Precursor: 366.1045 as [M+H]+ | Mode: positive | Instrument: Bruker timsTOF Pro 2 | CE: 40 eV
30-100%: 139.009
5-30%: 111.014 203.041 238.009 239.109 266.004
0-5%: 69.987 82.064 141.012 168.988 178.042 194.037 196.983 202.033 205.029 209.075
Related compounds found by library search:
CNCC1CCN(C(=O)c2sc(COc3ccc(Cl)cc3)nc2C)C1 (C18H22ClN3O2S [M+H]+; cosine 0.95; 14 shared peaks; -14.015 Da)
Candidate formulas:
C17H20ClN3O2S (+2.0 ppm), C16H22Cl2FNO3 (+3.1 ppm), C12H14F3N5O5 (+6.9 ppm), C9H21ClFN5O5S (+9.9 ppm); 115 CHNOPSFCl formulas within 10 ppm
What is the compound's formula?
C17H20ClN3O2S
Exercise: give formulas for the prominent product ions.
266.004 C12H9ClNO2S+, 238.009 C11H9ClNOS+, 111.014 C5H5NS+
Report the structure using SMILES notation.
c1cc(Cl)ccc1OCc1nc(C)c(C(=O)N2CCC(CN)C2)s1
